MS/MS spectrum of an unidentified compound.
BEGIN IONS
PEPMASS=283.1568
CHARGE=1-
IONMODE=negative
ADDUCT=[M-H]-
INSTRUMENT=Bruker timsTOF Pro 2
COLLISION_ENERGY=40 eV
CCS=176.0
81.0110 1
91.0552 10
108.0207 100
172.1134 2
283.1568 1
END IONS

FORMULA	C16H20N4O
SMILES	C(=O)(Nc1cn[nH]c1)N1CCCCC1c1ccc(C)cc1
